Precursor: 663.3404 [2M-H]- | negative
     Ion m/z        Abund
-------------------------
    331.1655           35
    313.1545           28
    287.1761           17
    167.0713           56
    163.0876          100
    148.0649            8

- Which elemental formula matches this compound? C18H24N2O4
- Proposed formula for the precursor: C36H47N4O8-
- Give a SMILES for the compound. CC(=O)N(C)c1ccc(NC(=O)CC2(C(=O)O)CCCCC2)cc1
- Instrument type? Bruker timsTOF Pro 2
- Collision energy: 60 eV
- Collision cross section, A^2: 261.4
